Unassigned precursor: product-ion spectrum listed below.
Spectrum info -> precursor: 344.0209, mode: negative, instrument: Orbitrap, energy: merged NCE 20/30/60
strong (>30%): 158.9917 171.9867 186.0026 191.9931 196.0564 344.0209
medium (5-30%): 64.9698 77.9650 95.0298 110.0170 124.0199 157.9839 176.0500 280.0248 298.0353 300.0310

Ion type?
[M-H]-
Give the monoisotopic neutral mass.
345.0283
What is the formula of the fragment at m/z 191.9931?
C6H4F2NO2S-
Precursor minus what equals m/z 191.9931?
C8H5FO2
Based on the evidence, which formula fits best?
C14H10F3NO4S
Groups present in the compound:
carboxylic acid; sulfonamide; benzene ring; aryl fluoride
Compound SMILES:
O=C(O)c1ccc(F)c(CNS(=O)(=O)c2ccc(F)cc2F)c1
